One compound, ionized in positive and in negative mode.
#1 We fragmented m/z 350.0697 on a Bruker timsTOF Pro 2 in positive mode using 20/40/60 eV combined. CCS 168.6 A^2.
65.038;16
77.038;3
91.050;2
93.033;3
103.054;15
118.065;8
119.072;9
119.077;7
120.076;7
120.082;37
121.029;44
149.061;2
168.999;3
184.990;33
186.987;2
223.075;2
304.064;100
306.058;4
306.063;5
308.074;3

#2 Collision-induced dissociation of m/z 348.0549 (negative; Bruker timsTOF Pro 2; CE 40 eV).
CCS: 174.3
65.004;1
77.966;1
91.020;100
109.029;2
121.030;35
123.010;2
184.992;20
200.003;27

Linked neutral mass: 349.0624 from 350.0697 as [M+H]+, 349.0622 from 348.0549 as [M-H]-
Q: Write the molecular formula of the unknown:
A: C16H15NO6S
Q: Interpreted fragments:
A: from the [M+H]+ precursor, 304.064 C15H14NO4S+; 184.990 C7H5O4S+; 121.029 C7H5O2+; 120.082 C8H10N+; 65.038 C5H5+
Q: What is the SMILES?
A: O=C(O)C(Cc1ccccc1)NS(=O)(=O)c1cccc2c1OCO2
